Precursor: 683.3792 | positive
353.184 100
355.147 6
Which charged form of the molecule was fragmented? [2M+Na]+
What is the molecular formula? C19H26N2O3
Instrument: Bruker timsTOF Pro 2
Collision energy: 40 eV
CCS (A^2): 265.5
